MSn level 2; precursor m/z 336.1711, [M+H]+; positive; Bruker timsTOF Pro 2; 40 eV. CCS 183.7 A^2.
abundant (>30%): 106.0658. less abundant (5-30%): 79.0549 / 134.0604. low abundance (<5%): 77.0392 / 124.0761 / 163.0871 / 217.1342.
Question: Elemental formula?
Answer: C20H21N3O2
Question: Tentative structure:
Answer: CCc1ccnc(C(=O)N2CCC(Oc3cccc(C#N)c3)CC2)c1
